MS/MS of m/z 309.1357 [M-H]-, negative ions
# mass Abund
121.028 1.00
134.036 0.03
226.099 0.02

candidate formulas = C17H18N4O2 (0.0 ppm), C9H19F5N4O2 (+0.5 ppm), C14H27FO2S2 (-2.2 ppm), C10H18N10S (-2.2 ppm), C10H23N4O5P (+7.6 ppm); 32 CHNOPSFCl formulas within 10 ppm
formula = C17H18N4O2
precursor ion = C17H17N4O2-
smiles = Cc1cc(C(=O)Nc2cc(CCc3ccccc3C)n[nH]2)on1
instrument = Bruker timsTOF Pro 2
collision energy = 60 eV
ccs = 184.8
